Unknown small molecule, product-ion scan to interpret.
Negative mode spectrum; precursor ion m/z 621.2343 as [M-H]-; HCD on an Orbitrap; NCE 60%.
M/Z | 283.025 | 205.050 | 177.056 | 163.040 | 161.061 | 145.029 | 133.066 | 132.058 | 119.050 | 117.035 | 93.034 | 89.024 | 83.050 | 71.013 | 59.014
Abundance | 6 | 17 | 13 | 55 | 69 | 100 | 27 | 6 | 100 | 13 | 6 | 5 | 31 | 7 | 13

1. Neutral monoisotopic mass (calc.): 622.2414
2. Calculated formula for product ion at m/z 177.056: C10H9O3-
3. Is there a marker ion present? 163.040 = coumarate; 59.014 = acetate or sugar cross-ring ion
4. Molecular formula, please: C34H38O11
5. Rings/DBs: 16
6. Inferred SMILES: O=C(CCc1ccc(O)cc1)CC(CCc1ccc(O)cc1)OC1OC(COC(=O)C=Cc2ccc(O)cc2)C(O)C(O)C1O
